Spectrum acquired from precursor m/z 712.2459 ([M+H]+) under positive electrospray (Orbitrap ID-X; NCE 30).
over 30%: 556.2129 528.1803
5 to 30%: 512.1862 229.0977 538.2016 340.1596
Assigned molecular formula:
C39H39Cl2N5O4
Structural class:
Organoheterocyclic compounds > Indoles and derivatives > Indolecarboxylic acids and derivatives
Structure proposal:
Cc1cc(OCCCc2c3n(c4c(-c5c(C)nn(C)c5C)c(Cl)ccc24)C(C)CN(c2cn(C)c4ccc(C(=O)O)cc24)C3=O)cc(C)c1Cl
